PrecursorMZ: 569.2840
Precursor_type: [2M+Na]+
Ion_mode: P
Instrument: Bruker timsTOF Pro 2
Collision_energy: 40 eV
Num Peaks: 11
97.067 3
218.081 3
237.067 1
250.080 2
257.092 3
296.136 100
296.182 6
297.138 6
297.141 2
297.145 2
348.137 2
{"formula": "C15H19N3O2", "groups": "methoxy; urea; benzene ring; pyridine", "smiles": "CCN(C)C(=O)NCc1cc(OC)nc2ccccc12"}
